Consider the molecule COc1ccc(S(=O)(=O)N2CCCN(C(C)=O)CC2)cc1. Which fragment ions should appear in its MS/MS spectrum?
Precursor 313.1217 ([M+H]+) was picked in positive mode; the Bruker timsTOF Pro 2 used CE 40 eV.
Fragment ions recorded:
77.0392|0.39 [C6H5+] 85.0769|0.05 [C4H9N2+] 92.0263|0.20 [C6H4O+] 98.0842|0.07 [C5H10N2+] 99.0923|0.48 [C5H11N2+] 107.0499|0.80 [C7H7O+] 123.0448|0.48 135.0564|0.19 163.0549|0.22 171.0118|1.00 [C7H7O3S+] 243.0812|0.07 [C10H15N2O3S+] 271.1126|0.65 [C12H19N2O3S+]
